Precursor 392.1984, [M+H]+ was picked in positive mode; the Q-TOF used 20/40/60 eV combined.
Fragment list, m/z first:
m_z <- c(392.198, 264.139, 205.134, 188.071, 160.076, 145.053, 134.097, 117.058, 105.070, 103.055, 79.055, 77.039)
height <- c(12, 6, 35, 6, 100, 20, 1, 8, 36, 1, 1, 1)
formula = C23H25N3O3
smiles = c12cc(OC)ccc1[nH]cc2CC(=O)NC1CCN(Cc2ccc(C)cc2)C1=O
